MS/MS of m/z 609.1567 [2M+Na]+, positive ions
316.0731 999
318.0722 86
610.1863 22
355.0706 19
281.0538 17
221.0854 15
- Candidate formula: C13H15N3O3S
- Instrument: Bruker timsTOF Pro 2
- Energy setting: 20/40/60 eV combined
- Collision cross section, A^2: 228.6
